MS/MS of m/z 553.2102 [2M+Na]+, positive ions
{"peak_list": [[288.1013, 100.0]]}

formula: C14H16FNO3
instrument: Bruker timsTOF Pro 2
collision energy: 20 eV
ccs: 232.6
